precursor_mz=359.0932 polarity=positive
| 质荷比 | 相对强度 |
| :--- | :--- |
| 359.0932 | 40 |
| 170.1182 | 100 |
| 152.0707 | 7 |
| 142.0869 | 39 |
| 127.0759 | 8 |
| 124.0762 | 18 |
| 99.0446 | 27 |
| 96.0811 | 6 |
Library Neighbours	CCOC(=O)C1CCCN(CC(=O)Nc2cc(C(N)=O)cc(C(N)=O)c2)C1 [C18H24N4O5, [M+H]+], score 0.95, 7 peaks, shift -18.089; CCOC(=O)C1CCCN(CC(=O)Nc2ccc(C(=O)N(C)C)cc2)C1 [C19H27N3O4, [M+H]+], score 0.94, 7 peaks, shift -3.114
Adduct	[M+H]+
Formula	C16H20Cl2N2O3
Fragments	170.1182 C9H16NO2+; 142.0869 C7H12NO2+; 99.0446 C5H7O2+
Smiles	CCOC(=O)C1CCCN(CC(=O)Nc2cc(Cl)ccc2Cl)C1
Instrument	Bruker timsTOF Pro 2
Collision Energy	stepped 20/40/60 eV
Ccs	188.5
